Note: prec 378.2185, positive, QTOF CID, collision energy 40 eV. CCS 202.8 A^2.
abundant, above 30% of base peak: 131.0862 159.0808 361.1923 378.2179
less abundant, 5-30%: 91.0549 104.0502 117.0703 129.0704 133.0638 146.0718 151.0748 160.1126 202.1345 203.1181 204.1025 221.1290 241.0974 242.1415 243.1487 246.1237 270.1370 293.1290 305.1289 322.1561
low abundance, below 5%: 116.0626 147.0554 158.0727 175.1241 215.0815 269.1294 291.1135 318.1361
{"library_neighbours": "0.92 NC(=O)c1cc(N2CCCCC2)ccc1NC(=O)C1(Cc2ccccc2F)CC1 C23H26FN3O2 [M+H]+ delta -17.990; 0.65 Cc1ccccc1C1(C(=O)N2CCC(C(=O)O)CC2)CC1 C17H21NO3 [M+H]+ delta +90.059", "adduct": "[M+H]+", "formula": "C23H27N3O2", "precursor_ion": "C23H28N3O2+", "fragments": "361.1923 C23H25N2O2+, 159.0808 C11H11O+, 131.0862 C10H11+", "neutral_losses": "H3N (ammonia) to 361.1923", "smiles": "c1cccc(CC2(C(=O)Nc3ccc(N4CCCCC4)cc3C(N)=O)CC2)c1"}
